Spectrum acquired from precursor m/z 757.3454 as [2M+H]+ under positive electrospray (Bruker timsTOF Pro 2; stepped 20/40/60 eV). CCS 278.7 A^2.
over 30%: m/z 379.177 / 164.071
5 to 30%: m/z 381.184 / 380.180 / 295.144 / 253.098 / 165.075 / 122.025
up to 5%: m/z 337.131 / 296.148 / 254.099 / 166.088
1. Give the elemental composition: C21H22N4O3
2. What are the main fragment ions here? 379.177 C21H23N4O3+, 337.131 C18H17N4O3+, 295.144 C18H19N2O2+, 253.098 C15H13N2O2+, 164.071 C9H10NO2+, 122.025 C6H4NO2+
3. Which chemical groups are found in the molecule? amide, benzene ring, pyridine
4. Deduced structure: Cc1nnc(C2Cc3ccccc3CN2C(=O)c2cncc(OC(C)C)c2)o1
